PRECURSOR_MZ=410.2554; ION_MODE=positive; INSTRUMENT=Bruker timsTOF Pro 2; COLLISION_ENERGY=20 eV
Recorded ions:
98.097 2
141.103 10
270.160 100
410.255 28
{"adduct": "[M+H]+", "formula": "C23H31N5O2", "groups": "methoxy, secondary amine, urea, benzene ring, piperidine, pyrimidine", "smiles": "C1NCCCCC1NC(=O)N1CCC(c2nccc(-c3ccccc3OC)n2)CC1", "name": "N-(azepan-3-yl)-4-[4-(2-methoxyphenyl)pyrimidin-2-yl]piperidine-1-carboxamide"}
